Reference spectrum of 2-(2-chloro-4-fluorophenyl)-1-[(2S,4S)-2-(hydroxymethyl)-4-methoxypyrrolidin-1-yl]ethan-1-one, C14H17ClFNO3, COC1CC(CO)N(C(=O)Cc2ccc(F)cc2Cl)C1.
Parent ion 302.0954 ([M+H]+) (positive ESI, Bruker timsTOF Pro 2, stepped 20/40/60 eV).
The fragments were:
strong (>30%): 143.007 302.096 132.103 284.085
medium (5-30%): 114.092 82.066 100.076 107.030
Collision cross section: 163.5
